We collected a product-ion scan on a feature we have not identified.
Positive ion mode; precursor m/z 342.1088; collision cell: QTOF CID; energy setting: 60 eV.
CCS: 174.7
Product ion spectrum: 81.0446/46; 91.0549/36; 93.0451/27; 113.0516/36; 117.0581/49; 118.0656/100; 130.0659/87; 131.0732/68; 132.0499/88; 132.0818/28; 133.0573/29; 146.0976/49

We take [M+H]+, so the intact neutral weighs 342.1088 - 1.0073 = 341.1015 Da.
79 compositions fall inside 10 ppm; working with C15H17F2N3O2S (+1.7 ppm; RDBE 8).
Top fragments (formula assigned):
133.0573 C5H7F2N2+, loss of C10H11NO2S
131.0732 C9H9N+, loss of C6H9F2N2O2S
118.0656 C8H8N+, loss of C7H10F2N2O2S
93.0451 C5H5N2+, loss of C10H13F2NO2S
81.0446 C4H5N2+, loss of C11H13F2NO2S
Which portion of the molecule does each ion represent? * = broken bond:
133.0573 *c1cnn(CC(F)F)c1
81.0446 *Cn1cc(*)cn1
On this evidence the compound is 1-{[1-(2,2-difluoroethyl)-1H-pyrazol-4-yl]sulfonyl}-2,3,4,5-tetrahydro-1H-1-benzazepine (C15H17F2N3O2S), SMILES O=S(=O)(c1cnn(CC(F)F)c1)N1CCCCc2ccccc21.
